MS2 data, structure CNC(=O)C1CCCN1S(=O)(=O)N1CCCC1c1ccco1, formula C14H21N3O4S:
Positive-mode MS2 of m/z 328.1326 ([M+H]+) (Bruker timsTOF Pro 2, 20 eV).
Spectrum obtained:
70.0650 (33), 103.0538 (20), 121.0651 (266), 129.1027 (96), 136.0762 (101), 138.0916 (691), 163.0542 (340), 191.0489 (999), 219.0794 (81), 269.0976 (25), 287.1066 (23), 328.1335 (60)
